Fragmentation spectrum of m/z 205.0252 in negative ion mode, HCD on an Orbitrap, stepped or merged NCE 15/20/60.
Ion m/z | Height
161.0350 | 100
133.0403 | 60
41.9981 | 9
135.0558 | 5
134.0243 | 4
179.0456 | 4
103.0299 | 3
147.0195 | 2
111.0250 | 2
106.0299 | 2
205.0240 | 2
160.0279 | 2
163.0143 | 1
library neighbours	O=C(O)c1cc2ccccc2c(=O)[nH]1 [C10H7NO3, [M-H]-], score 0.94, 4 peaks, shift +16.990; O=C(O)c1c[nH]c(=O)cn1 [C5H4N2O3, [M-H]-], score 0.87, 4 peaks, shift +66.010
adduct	[M-H]-
candidate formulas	C9H6N2O4 (-1.4 ppm), C6H10ClF3O2 (+1.6 ppm), C9H12ClFS (-3.6 ppm); 5 CHNOPSFCl formulas within 5 ppm
formula	C9H6N2O4
groups	carboxylic acid; imide; pyridine
smiles	O=C(O)CN1C(=O)c2ccncc2C1=O
